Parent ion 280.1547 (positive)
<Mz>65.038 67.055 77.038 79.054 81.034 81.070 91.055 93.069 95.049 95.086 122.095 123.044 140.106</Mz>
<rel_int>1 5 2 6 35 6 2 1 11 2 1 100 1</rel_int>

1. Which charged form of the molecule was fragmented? [M+H]+
2. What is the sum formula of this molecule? C15H21NO4
3. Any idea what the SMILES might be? Cc1cc(C(=O)N2CCCCC2CCC(=O)O)c(C)o1
4. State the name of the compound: 3-[1-(2,5-dimethylfuran-3-carbonyl)piperidin-2-yl]propanoic acid
5. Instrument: Bruker timsTOF Pro 2
6. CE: 60 eV
7. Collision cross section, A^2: 163.4
